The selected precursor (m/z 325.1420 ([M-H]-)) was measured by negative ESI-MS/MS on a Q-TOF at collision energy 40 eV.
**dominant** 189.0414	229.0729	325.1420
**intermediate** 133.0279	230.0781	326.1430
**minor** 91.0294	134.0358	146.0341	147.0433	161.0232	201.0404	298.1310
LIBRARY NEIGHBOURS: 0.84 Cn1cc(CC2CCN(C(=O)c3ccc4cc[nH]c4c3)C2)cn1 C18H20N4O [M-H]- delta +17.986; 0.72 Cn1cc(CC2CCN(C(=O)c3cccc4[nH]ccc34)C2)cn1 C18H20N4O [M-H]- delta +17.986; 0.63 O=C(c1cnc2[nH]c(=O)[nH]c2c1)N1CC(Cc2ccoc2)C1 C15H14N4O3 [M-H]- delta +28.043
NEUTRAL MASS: 326.1491
FORMULA: C16H18N6O2
FRAGMENTS: 229.0729 C11H9N4O2-; 189.0414 C8H5N4O2-; 134.0358 C6H4N3O-
SMILES: Cn1cc(CC2CCN(C(=O)c3cnc4[nH]c(=O)[nH]c4c3)C2)cn1
